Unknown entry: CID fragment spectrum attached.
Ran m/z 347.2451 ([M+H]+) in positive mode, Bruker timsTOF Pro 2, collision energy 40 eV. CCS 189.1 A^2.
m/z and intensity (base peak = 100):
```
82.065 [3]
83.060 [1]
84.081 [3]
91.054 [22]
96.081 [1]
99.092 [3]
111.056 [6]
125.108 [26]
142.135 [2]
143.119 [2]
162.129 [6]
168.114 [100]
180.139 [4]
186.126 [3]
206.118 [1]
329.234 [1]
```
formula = C19H30N4O2
smiles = CC(C)(O)CN(Cc1ccccc1)C(=O)NCC1CN2CCN1CC2
